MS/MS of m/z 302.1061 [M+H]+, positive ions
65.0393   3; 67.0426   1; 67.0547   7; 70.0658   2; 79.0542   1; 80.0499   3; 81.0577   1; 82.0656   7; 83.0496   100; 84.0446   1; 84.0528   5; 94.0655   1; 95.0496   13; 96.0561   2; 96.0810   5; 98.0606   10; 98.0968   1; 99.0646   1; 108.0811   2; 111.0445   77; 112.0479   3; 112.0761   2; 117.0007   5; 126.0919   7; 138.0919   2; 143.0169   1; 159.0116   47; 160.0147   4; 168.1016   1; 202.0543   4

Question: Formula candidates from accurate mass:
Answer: C9H15F4N5S (+1.3 ppm), C13H19NO5S (+1.4 ppm), C8H20ClN5O3S (+4.3 ppm), C10H18ClF2N3O3 (-5.5 ppm), C9H13ClFN9 (+7.2 ppm); 39 CHNOPSFCl formulas within 10 ppm
Question: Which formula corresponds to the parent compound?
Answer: C13H19NO5S
Question: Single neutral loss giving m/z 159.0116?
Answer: C7H13NO2
Question: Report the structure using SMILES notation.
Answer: Cc1cc(S(=O)(=O)N2CCOCC23CCOC3)c(C)o1
Question: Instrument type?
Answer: Bruker timsTOF Pro 2
Question: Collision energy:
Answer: 40 eV
Question: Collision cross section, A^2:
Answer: 160.4
